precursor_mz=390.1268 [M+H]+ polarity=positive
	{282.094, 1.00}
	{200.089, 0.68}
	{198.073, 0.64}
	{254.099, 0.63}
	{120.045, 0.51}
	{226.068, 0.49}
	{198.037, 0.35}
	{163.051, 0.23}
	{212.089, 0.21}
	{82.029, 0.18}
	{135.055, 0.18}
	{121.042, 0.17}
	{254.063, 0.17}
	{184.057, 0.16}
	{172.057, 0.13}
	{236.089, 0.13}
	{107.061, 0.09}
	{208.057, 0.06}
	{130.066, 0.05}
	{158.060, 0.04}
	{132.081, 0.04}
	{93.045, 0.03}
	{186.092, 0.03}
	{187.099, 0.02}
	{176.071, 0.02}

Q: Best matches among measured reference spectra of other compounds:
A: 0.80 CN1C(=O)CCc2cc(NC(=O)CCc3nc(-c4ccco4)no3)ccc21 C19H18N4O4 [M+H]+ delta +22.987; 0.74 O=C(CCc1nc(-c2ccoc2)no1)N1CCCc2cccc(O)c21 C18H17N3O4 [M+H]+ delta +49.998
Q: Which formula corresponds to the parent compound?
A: C19H17F2N3O4
Q: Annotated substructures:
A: amide; benzene ring; furan
Q: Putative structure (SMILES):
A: O=C(CCc1nc(-c2ccco2)no1)N1CCCc2cc(OC(F)F)ccc21
Q: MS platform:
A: Bruker timsTOF Pro 2
Q: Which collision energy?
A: 40 eV
Q: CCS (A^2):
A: 193.1
